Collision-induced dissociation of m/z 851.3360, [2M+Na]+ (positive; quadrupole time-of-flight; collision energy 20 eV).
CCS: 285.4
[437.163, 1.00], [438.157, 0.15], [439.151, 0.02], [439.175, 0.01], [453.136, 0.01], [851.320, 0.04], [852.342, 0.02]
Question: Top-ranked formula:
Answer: C21H26N4O3S
